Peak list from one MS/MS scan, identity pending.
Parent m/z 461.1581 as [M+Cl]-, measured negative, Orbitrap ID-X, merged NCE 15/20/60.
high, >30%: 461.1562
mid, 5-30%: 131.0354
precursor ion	C21H30ClO9-
formula	C21H30O9
rdbe	7
class	Prenol lipids / Sesquiterpenoids
smiles	C=C(C(=O)OC1CC2(C)C(O)CCC(C=O)C2C(O)C1C(=C)C(=O)OC)C(O)CO
